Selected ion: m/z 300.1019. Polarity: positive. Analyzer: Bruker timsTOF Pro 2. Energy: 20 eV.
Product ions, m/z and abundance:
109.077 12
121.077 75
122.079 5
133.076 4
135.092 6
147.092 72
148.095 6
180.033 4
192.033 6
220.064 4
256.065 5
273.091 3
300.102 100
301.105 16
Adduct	[M+H]+
Formula	C15H14ClN5
Smiles	N#Cc1nc(N2CCCC(c3ccncn3)C2)ccc1Cl
